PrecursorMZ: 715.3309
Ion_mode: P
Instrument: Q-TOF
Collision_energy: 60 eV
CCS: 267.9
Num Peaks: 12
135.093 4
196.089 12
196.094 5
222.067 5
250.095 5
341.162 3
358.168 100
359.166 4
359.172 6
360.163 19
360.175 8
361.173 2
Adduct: [2M+H]+
Neutral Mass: 357.1608
Precursor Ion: C40H49Cl2N6O2+
Fragments: 358.168 C20H25ClN3O+; 222.067 C12H13ClNO+; 196.089 C11H15ClN+; 135.093 C8H11N2+
Formula: C20H24ClN3O
Rdbe: 10
Groups: amide, benzene ring, piperidine, pyrazole, aryl chloride
Smiles: CC1c2cn[nH]c2CCC1C(=O)N1CCC(c2ccc(Cl)cc2)CC1
